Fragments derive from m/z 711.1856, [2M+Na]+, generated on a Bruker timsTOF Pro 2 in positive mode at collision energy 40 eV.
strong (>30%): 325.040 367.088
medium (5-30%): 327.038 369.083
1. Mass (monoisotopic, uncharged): 344.0977
2. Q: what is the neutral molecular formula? C13H20N4O3S2
3. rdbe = 6
